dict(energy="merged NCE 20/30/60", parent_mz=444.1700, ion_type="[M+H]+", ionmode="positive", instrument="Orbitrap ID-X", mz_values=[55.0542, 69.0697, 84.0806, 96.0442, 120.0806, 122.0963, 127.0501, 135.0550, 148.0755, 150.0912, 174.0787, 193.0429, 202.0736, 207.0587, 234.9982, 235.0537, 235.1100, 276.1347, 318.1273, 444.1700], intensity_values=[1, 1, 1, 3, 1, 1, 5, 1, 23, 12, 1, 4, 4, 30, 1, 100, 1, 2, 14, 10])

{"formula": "C21H25N5O4S", "smiles": "COc1cnc(OC2CCN(C(=O)CC3CSc4nc5c(c(=O)n43)CCC5)CC2)nc1"}
